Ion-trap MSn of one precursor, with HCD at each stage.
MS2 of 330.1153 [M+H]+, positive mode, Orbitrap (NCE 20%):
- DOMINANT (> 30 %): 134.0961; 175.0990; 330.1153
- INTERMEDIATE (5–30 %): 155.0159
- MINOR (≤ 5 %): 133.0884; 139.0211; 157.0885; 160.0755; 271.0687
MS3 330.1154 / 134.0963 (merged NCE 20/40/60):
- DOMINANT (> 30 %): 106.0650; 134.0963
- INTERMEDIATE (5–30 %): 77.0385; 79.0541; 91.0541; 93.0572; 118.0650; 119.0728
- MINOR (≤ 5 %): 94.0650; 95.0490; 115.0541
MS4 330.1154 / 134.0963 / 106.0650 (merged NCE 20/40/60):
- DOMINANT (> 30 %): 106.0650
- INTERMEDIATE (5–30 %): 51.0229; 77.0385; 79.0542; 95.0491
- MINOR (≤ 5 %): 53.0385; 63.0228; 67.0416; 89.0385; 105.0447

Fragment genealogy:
C18H20NO3S+, minus C9H8O3S gives C9H12N+, minus C2H4 gives C7H8N+
FORMULA	C18H19NO3S
SMILES	Cc1ccc(S(=O)(=O)CC(=O)N2c3ccccc3CC2C)cc1
